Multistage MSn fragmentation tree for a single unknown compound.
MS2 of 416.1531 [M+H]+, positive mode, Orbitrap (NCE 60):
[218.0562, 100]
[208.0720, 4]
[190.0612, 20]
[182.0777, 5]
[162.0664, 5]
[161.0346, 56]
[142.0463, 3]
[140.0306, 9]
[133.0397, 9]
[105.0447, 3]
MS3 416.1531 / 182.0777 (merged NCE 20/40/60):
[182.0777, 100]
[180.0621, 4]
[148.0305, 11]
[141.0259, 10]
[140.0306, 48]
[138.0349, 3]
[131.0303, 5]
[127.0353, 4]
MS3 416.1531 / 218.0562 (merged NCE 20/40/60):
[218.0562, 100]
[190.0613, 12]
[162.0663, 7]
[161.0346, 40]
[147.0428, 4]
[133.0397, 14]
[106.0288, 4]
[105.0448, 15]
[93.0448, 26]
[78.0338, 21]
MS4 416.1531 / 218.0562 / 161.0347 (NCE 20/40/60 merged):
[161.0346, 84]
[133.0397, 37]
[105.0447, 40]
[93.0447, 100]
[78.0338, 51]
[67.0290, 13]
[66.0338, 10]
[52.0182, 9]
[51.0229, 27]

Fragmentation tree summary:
C20H20F2N5O3+, minus C10H10N4O3 gives C10H10F2N+
C20H20F2N5O3+, minus C10H12F2N2 gives C10H8N3O3+, minus C2H3NO gives C8H5N2O2+
Formula	C20H19F2N5O3
Smiles	Cn1c(=O)c2cc(C(=O)NC3CCN(c4ccc(F)cc4F)C3)cnc2n(C)c1=O
